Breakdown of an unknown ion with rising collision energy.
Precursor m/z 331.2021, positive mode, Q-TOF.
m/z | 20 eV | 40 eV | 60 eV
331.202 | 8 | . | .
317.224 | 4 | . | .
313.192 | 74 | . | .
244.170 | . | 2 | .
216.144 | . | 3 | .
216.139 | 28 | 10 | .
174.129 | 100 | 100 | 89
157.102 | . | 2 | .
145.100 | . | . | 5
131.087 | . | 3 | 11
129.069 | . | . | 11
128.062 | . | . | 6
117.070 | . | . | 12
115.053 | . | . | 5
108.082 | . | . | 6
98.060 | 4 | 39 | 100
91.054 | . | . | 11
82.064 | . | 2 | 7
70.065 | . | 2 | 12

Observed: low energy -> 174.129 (C12H16N+) base peak; high energy -> 98.060 (C5H8NO+) base peak.
{"adduct": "[M+H]+", "formula": "C19H26N2O3", "smiles": "O=C1CCCC(CC(=O)N2CCC(c3ccccc3CO)CC2)N1", "name": "6-(2-{4-[2-(hydroxymethyl)phenyl]piperidin-1-yl}-2-oxoethyl)piperidin-2-one"}
